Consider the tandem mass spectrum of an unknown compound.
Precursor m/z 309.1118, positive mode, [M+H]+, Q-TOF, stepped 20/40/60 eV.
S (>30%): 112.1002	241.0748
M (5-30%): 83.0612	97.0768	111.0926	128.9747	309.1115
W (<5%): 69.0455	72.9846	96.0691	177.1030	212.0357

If [M+H]+ is correct, the neutral compound is 309.1118 - 1.0073 = 308.1045 Da.
Formula: C14H17ClN4O2, +1.7 ppm, RDBE 8 (one of 53 candidates at 10 ppm).
With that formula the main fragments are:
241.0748 C11H14ClN2O2+, loss of C3H4N2
212.0357 C9H9ClN2O2+, loss of C5H9N2
128.9747 C5H2ClO2+, loss of C9H16N4
112.1002 C6H12N2+, loss of C8H6ClN2O2
111.0926 C6H11N2+, loss of C8H7ClN2O2
97.0768 C5H9N2+, loss of C9H9ClN2O2
83.0612 C4H7N2+, loss of C10H11ClN2O2
69.0455 C3H5N2+, loss of C11H13ClN2O2
Taken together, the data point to CCN1CCN(C(=O)c2ccc(Cl)o2)CC1c1ncc[nH]1 (C14H17ClN4O2).
